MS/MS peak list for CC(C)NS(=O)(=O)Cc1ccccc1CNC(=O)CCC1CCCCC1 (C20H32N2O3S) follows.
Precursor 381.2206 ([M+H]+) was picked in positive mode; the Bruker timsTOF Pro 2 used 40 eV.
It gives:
high, over 30%: m/z 120.0811 [C8H10N+]
mid, 5 to 30%: m/z 121.1016 [C9H13+] 93.0704 [C7H9+] 118.0654 [C8H8N+]
low, up to 5%: m/z 105.0704 [C8H9+] 91.0549 [C7H7+] 79.0548 [C6H7+] 184.0434 [C8H10NO2S+] 166.0326 [C8H8NOS+]
Collision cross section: 193.9
